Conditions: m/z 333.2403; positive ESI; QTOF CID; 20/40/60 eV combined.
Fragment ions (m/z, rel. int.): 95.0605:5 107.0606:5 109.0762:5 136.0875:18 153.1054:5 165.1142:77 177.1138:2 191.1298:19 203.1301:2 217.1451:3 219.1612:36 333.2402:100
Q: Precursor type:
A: [M+H]+
Q: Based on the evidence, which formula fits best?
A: C17H28N6O
Q: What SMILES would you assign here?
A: N(C)(C)c1cc(C)nc(N2CCC(N3CCN(CC)C3=O)CC2)n1
